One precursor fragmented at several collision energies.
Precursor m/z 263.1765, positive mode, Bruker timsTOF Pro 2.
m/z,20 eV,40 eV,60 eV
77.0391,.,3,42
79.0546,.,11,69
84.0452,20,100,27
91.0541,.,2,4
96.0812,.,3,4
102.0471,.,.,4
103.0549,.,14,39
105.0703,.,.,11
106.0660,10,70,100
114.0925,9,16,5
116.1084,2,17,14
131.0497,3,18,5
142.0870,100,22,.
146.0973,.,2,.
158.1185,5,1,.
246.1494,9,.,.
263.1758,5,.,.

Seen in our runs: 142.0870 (C7H12NO2+) tops the low-energy scan, 106.0660 (C7H8N+) tops the high-energy scan.
PRECURSOR_TYPE:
[M+H]+
Major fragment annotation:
142.0870 C7H12NO2+, 131.0497 C9H7O+, 116.1084 C6H14NO+, 114.0925 C6H12NO+, 106.0660 C7H8N+, 105.0703 C8H9+, 103.0549 C8H7+, 84.0452 C4H6NO+
Formula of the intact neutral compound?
C15H22N2O2
Give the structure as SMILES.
CC1CN(C(=O)CC(N)c2ccccc2)C(C)CO1
